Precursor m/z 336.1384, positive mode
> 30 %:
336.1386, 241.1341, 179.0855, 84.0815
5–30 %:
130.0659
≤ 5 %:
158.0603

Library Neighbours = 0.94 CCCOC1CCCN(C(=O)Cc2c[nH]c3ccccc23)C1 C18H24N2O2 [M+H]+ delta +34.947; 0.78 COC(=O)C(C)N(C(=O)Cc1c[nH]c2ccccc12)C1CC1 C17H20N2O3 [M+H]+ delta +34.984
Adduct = [M+H]+
Formula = C16H21N3O3S
Diagnostic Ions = 84.0815 = tetrahydropyridinium (piperidine type)
Rdbe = 8
Smiles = CS(=O)(=O)NC1CCN(C(=O)CCc2ccc(C#N)cc2)CC1
Name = N-{1-[3-(4-cyanophenyl)propanoyl]piperidin-4-yl}methanesulfonamide
Instrument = Bruker timsTOF Pro 2
Collision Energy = 20 eV
Ccs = 180.5
